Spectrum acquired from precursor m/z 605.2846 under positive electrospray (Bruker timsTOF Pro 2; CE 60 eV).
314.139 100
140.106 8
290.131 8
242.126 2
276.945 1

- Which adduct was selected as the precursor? [2M+Na]+
- Suggest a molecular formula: C16H21NO4
- What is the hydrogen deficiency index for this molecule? 7
- Translate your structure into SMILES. Cc1cccc(CC(CNC(=O)C2CCOC2)C(=O)O)c1
- What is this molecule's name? 2-[(3-methylphenyl)methyl]-3-[(oxolan-3-yl)formamido]propanoic acid
